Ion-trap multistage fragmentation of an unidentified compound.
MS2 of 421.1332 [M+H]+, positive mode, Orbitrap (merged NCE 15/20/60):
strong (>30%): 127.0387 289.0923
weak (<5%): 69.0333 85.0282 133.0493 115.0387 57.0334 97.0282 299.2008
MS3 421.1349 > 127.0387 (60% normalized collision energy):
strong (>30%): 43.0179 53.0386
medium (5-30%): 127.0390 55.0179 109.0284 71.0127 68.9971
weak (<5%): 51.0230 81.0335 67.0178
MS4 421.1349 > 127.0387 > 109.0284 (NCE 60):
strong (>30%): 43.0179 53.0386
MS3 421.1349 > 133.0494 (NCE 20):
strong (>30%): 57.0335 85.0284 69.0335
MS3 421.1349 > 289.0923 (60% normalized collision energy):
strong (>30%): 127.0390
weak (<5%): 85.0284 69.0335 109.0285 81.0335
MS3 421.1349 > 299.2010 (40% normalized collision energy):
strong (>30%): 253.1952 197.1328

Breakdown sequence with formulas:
C17H25O12+ -(C11H18O9)-> C6H7O3+ -(H2O)-> C6H5O2+
C17H25O12+ -(C12H16O8)-> C5H9O4+
C17H25O12+ -(C5H8O4)-> C12H17O8+
formula: C17H24O12
class: Organic oxygen compounds > Organooxygen compounds > Carbohydrates and carbohydrate conjugates
smiles: Cc1occc(=O)c1OC1OC(COC2OCC(O)(CO)C2O)C(O)C(O)C1O
